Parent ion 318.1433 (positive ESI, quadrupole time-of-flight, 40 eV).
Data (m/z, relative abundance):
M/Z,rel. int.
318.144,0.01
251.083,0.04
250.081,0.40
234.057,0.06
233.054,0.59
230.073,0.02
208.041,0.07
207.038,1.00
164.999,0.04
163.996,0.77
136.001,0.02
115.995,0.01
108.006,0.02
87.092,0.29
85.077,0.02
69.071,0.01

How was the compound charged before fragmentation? [M+H]+. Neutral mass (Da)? 317.1351. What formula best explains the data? C14H18F3N3O2. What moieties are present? amide, tertiary amine, piperazine, trifluoromethyl. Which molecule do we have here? 1-cyclopentyl-4-[3-(trifluoromethyl)-1,2-oxazole-4-carbonyl]piperazine. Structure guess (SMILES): O=C(c1conc1C(F)(F)F)N1CCN(C2CCCC2)CC1.
